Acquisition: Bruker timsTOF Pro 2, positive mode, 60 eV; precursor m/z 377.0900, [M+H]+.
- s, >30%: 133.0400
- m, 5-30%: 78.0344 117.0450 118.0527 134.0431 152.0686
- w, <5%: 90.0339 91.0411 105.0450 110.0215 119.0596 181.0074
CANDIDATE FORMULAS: C10H17N8O4PS (-1.0 ppm), C13H18Cl2N6O3 (+2.6 ppm), C14H15F3N4O3S (+2.7 ppm), C11H19F2N2O8P (-5.3 ppm), C14H18F5O4P (-9.5 ppm); 168 CHNOPSFCl formulas within 10 ppm
FORMULA: C14H15F3N4O3S
PRECURSOR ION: C14H16F3N4O3S+
FRAGMENTS: 152.0686 C6H9F3N+; 118.0527 C7H6N2+; 117.0450 C7H5N2+
NAME: N-[2-oxo-1-(2,2,2-trifluoroethyl)piperidin-3-yl]-1H-pyrrolo[2,3-b]pyridine-3-sulfonamide
SMILES: O=S(=O)(NC1CCCN(CC(F)(F)F)C1=O)c1c[nH]c2ncccc12
